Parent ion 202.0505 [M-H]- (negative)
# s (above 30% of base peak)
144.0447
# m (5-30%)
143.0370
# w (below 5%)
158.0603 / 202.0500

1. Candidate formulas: C9H11F2NS (-1.2 ppm), C6H10ClN5O (+1.9 ppm), C11H9NO3 (-2.3 ppm), C5H10N5O2P (+2.8 ppm); 5 CHNOPSFCl formulas within 5 ppm
2. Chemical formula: C11H9NO3
3. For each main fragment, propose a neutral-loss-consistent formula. 158.0603 C10H8NO-, 144.0447 C9H6NO-, 143.0370 C9H5NO-
4. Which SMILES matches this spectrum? COc1cc(C(=O)O)c2ccccc2n1
5. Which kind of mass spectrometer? Orbitrap ID-X
6. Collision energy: 20% (normalized)
